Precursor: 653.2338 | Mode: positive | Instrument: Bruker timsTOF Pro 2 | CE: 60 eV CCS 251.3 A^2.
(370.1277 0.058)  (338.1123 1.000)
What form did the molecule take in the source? [2M+Na]+. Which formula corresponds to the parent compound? C16H17N3O4.
